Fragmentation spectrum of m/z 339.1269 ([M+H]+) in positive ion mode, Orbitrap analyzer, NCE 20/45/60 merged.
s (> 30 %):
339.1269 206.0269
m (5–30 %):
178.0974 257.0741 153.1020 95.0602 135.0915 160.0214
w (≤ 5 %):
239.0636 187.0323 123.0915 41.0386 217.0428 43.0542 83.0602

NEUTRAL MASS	338.1201
PRECURSOR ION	C18H19N4OS+
FORMULA	C18H18N4OS
RDBE	12
GROUPS	amide; benzene ring; pyrazole; thiazole
SMILES	Cc1cnn(CC2CN(C(=O)c3csc(-c4ccccc4)n3)C2)c1
